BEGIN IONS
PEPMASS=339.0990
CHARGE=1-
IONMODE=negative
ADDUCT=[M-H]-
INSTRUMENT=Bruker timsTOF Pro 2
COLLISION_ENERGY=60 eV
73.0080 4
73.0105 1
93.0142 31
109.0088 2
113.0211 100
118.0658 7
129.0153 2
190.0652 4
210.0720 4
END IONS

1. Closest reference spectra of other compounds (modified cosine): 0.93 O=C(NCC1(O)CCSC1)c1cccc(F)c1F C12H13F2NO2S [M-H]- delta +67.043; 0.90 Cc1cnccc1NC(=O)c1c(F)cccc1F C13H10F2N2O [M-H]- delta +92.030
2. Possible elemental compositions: C24H14F2 (-0.2 ppm), C16H18F2N2O2S (+1.7 ppm), C14H20F3O4P (+3.4 ppm), C14H22ClFO6 (-7.7 ppm); 88 CHNOPSFCl formulas within 10 ppm
3. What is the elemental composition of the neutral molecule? C16H18F2N2O2S
4. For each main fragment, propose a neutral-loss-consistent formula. 118.0658 C8H8N-, 113.0211 C6H3F2-, 93.0142 C6H2F-, 73.0080 C6H-
5. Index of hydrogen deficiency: 8
6. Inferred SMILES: c1(NS(=O)(=O)c2cccc(F)c2F)cc(CN(C)C)ccc1C
